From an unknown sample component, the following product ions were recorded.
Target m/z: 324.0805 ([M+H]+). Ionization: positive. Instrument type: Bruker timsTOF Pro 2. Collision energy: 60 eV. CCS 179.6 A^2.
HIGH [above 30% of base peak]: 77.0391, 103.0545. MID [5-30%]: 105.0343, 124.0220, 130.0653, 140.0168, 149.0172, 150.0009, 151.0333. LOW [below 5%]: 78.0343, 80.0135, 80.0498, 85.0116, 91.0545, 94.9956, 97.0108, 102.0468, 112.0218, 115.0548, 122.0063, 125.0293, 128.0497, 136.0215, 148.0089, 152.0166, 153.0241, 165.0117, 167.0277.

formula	C17H13N3O2S
smiles	Cc1csc2c(=O)n(Cc3cc(-c4ccccc4)on3)cnc12
name	7-methyl-3-[(5-phenyl-1,2-oxazol-3-yl)methyl]-3H,4H-thieno[3,2-d]pyrimidin-4-one
